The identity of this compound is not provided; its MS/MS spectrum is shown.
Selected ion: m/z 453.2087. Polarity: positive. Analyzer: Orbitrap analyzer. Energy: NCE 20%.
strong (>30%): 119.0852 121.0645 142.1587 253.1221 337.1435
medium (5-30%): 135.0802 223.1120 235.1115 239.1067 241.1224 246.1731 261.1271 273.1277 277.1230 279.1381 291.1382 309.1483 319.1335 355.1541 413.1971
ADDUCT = [M+H]+
FORMULA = C24H30F2O6
NAME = Fluocinolone acetonide
SMILES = CC1(C)OC2CC3C4CC(F)C5=CC(=O)C=CC5(C)C4(F)C(O)CC3(C)C2(C(=O)CO)O1
